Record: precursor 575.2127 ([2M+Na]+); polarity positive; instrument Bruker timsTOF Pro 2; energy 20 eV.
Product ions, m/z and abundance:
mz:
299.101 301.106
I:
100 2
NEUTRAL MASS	276.1110
FORMULA	C14H16N2O4
FRAGMENTS	299.101 C14H16N2NaO4+
